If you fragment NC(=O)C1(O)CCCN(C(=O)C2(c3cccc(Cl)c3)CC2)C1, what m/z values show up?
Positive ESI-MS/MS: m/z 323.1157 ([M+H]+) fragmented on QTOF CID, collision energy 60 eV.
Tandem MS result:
89.0390:30[C7H5+] 115.0549:886[C9H7+] 116.0626:999[C9H8+] 125.0161:22[C7H6Cl+] 149.0166:38[C9H6Cl+] 151.0317:79[C9H8Cl+]
Collision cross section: 173.2
